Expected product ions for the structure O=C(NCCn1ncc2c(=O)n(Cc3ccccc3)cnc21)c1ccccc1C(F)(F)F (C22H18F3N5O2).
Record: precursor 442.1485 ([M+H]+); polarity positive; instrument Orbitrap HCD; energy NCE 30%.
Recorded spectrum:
442.1472	6
253.1087	18
227.0930	13
216.0633	100
196.0570	5
173.0210	15
150.0349	7
91.0541	9
